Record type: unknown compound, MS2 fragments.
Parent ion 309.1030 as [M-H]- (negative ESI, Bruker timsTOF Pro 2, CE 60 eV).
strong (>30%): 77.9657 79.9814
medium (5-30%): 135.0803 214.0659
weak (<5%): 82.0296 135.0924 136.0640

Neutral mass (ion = [M-H]-): 309.1030 + 1.0073 = 310.1103 Da.
My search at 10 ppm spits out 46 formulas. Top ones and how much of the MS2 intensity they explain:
C13H18N4O3S +1.0 ppm, 100%
C10H19FN4O4S -2.7 ppm, 100%
C11H20FN2O5P +2.9 ppm, 100%
C11H23N2O4PS -4.3 ppm, 100%
C12H23ClN2O3S -4.9 ppm, 100%
Equal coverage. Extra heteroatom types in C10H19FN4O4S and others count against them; C13H18N4O3S stands (+1.0 ppm, RDBE 7).
Interpreting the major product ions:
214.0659 C8H12N3O2S-, loss of C5H5NO
79.9814 H2NO2S-, loss of C13H15N3O
77.9657 NO2S-, loss of C13H17N3O
Taken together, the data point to Cc1oncc1CNS(=O)(=O)c1c2c(nn1C)CCCC2 (C13H18N4O3S).
